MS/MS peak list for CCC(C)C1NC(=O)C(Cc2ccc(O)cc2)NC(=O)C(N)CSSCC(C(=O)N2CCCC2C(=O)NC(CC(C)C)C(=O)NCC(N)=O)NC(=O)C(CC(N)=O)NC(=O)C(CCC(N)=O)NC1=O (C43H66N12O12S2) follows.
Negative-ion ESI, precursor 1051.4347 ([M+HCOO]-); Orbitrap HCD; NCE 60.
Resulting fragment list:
{"peak_list": [[73.0401,46,"C2H5N2O-"],[85.0402,24,"C3H5N2O-"],[96.0084,35],[99.0193,37],[119.0493,43],[127.0505,34],[129.1027,20],[142.0619,20],[151.0865,40],[155.0818,25],[168.1142,21,"C8H14N3O-"],[169.0973,41],[186.1237,100],[209.1284,26],[212.1030,47],[222.1238,90,"C11H16N3O2-"],[240.1343,29,"C11H18N3O3-"],[257.1609,43],[265.1660,97],[283.1765,61]]}
